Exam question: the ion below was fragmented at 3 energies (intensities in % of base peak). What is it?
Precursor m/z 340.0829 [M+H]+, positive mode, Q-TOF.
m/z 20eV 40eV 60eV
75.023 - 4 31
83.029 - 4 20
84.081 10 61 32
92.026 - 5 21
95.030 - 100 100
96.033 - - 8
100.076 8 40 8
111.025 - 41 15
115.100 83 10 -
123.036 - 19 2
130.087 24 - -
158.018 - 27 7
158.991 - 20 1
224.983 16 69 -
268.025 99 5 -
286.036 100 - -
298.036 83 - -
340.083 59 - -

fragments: 298.036 C10H11F3NO4S+; 286.036 C9H11F3NO4S+; 268.025 C9H9F3NO3S+; 224.983 C7H4F3O3S+; 123.036 C3H9NO2S+; 115.100 C6H13NO+; 100.076 C5H10NO+; 92.026 C6H4O+
formula: C13H16F3NO4S
smiles: CCC1CN(S(=O)(=O)c2ccccc2OC(F)(F)F)CCO1
